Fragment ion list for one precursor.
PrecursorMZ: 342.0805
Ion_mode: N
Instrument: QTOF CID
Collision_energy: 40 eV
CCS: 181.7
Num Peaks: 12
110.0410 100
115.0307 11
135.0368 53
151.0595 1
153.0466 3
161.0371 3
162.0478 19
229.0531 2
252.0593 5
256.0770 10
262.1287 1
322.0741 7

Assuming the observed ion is [M-H]-, M is 342.0805 + 1.0073 = 343.0878 Da.
With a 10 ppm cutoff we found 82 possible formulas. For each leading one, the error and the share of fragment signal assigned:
C16H11F2N5O2 -0.9 ppm, 99%
C17H15FN3O2P -2.4 ppm, 99%
C13H12F3N5O3 -4.2 ppm, 99%
Both C16H11F2N5O2 and C13H12F3N5O3 annotate the same product ions, yet the formula is C16H11F2N5O2 (-0.9 ppm, RDBE 13).
Breaking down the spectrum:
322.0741 C16H9FN5O2-, loss of hydrogen fluoride (FH)
162.0478 C8H5FN3-, loss of C8H5FN2O2
135.0368 C7H4FN2-, loss of C9H6FN3O2
115.0307 C7H3N2-, loss of C9H7F2N3O2
110.0410 C6H5FN-, loss of C10H5FN4O2
Likely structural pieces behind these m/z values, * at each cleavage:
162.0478 *c1cnn(-c2ccc(F)cc2)n1
110.0410 *Nc1ccc(*)cc1F
Match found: C16H11F2N5O2 / c1(F)ccc(-n2ncc(C(=O)Nc3ccc(C(N)=O)cc3F)n2)cc1
